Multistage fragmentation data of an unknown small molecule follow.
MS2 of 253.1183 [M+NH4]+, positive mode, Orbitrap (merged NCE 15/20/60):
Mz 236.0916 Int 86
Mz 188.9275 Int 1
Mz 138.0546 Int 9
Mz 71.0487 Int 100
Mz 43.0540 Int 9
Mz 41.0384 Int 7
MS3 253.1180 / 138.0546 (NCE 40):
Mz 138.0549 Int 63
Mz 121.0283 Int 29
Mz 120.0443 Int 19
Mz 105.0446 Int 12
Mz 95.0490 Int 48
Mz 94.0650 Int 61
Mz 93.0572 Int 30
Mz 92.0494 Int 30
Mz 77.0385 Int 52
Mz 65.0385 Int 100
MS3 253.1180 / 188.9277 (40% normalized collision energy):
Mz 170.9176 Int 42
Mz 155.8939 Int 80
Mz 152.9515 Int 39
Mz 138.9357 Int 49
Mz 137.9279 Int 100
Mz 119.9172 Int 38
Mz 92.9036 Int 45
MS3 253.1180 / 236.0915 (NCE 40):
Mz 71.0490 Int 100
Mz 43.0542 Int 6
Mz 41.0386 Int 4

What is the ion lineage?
C12H17N2O4+, minus C5H9NO2 gives C7H8NO2+
C12H17N2O4+, minus H3N gives C12H14NO4+
FORMULA: C12H13NO4
SMILES: O=C(O)c1cccc(NC(=O)C2CCCO2)c1
